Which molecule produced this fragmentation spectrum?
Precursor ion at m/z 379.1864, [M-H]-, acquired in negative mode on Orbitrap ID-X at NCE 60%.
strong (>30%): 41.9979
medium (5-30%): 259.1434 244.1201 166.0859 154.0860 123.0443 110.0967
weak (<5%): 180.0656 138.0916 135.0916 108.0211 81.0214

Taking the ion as [M-H]-, the neutral mass is 379.1864 + 1.0073 = 380.1937 Da.
5 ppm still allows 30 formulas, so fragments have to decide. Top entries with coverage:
C13H29N6O5P -0.1 ppm, 100%
C12H25FN8O5 +1.3 ppm, 100%
C19H28N2O6 -2.8 ppm, 100%
C15H24N8O4 +4.3 ppm, 100%
C12H28N8O4S -4.6 ppm, 100%
On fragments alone C19H28N2O6 and C15H24N8O4 are a draw. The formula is C19H28N2O6 (-2.8 ppm, RDBE 7).
With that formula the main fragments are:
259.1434 C15H19N2O2-, loss of C4H8O4
154.0860 C8H12NO2-, loss of C11H15NO4
123.0443 C7H7O2-, loss of C12H20N2O4
110.0967 C7H12N-, loss of C12H15NO6
41.9979 CNO-, loss of C18H27NO5; cyanate
Structural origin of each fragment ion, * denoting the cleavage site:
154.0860 *CC(=O)NC(CC(C)C)C(*)=O
Hit: methyl N-)(3,4-dimethoxyphenyl)carbonyl(-beta-alanylleucinate, C19H28N2O6, COC(=O)C(CC(C)C)NC(=O)CCNC(=O)c1ccc(OC)c(OC)c1
